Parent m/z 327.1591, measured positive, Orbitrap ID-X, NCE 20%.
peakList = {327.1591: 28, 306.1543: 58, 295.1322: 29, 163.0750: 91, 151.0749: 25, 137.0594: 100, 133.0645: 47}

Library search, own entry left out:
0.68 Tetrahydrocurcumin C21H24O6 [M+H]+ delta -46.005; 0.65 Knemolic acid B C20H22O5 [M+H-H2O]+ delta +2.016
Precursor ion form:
[M+H-2H2O]+
Neutral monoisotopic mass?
362.1729
Elemental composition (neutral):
C20H26O6
What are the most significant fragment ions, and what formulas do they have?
295.1322 C19H19O3+; 163.0750 C10H11O2+; 151.0749 C9H11O2+; 137.0594 C8H9O2+; 133.0645 C9H9O+
Which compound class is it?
Lignans, neolignans and related compounds > Dibenzylbutane lignans
npclassifier:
Shikimates and Phenylpropanoids > Lignans
Predicted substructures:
phenol; alcohol; methoxy; benzene ring
Canonical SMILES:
COc1cc(CC(CO)C(CO)Cc2ccc(O)c(OC)c2)ccc1O
Identify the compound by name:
Secoisolariciresinol
Which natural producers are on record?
Vitis vinifera, Taxus wallichiana, Solanum lycopersicum, Rubia yunnanensis, among others
